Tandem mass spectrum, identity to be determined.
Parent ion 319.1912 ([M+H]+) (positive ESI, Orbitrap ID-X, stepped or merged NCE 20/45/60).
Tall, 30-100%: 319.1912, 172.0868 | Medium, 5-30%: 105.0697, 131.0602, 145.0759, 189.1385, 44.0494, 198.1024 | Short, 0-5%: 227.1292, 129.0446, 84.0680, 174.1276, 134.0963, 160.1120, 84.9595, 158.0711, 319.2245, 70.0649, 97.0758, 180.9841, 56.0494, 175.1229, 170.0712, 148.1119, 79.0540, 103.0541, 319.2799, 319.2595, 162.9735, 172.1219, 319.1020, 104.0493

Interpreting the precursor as [M+H]+ gives M = 319.1912 - 1.0073, i.e. 318.1839 Da.
Against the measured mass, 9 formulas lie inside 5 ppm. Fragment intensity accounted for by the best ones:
C10H20F2N10 -0.4 ppm, 33%
C12H26N6O2S +0.4 ppm, 20%
C20H22N4 -1.6 ppm, 98%
C20H22N4 is favoured by the fragmentation data (-1.6 ppm; RDBE 12).
Going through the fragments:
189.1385 C12H17N2+, loss of C8H6N2
172.0868 C10H10N3+, loss of C10H13N
131.0602 C8H7N2+, loss of C12H16N2
105.0697 C8H9+, loss of C12H14N4
44.0494 C2H6N+, loss of C18H17N3
Likely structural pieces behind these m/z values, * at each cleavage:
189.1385 *N1CCN(CCc2ccccc2)CC1
131.0602 *c1ncnc2ccccc12
105.0697 *CCc1ccccc1
The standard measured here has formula C20H22N4 and structure c1ccc(CCN2CCN(c3ncnc4ccccc34)CC2)cc1.
